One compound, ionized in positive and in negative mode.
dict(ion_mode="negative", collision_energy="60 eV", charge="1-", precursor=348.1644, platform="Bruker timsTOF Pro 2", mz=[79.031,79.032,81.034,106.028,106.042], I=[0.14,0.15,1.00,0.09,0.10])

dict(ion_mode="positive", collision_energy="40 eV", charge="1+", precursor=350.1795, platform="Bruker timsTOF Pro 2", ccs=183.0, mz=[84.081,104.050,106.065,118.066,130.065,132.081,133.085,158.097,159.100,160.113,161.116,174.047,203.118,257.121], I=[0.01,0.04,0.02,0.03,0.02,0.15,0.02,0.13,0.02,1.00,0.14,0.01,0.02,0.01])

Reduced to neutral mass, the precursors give 349.1717 from 348.1644 as [M-H]-; 349.1722 from 350.1795 as [M+H]+.
Molecular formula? C17H21F2N5O
What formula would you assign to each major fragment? from the [M-H]- precursor, 81.034 C5H5O-; 79.031 C4H3N2-
Translate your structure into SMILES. O=C(Nc1cnn(CC(F)F)c1)NC1CCCN(c2ccccc2)C1
Give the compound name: 3-[1-(2,2-difluoroethyl)-1H-pyrazol-4-yl]-1-(1-phenylpiperidin-3-yl)urea
